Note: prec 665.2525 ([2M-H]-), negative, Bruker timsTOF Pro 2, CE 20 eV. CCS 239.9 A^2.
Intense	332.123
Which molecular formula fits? C14H18F3N3O3. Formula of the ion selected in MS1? C28H35F6N6O6-.
